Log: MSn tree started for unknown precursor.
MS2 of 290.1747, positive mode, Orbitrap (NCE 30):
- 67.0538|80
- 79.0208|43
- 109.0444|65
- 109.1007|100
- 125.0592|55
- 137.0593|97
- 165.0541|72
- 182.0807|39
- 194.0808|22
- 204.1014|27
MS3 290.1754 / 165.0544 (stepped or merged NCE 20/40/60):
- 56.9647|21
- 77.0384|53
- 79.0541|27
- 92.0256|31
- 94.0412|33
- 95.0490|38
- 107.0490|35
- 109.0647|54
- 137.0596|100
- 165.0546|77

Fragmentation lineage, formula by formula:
C17H24NO3+, minus C8H15N gives C9H9O3+
Adduct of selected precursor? [M+H-H2O]+. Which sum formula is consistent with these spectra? C17H25NO4. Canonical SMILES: C1CCCCC1C(O)CNC(=O)COc1cccc(OC)c1.
